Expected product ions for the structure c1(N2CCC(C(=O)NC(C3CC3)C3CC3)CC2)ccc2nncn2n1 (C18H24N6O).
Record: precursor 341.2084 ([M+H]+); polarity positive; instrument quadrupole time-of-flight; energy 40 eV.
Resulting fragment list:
ProductMz	RelativeIntensity	ion
82.0663	7	C5H8N+
93.0709	4	C7H9+
95.0866	9	C7H11+
121.0519	19	C5H5N4+
148.0628	10	C6H6N5+
202.1101	13	C10H12N5+
230.1045	4	C11H12N5O+
247.1309	66	C11H15N6O+
341.2091	100	C18H25N6O+
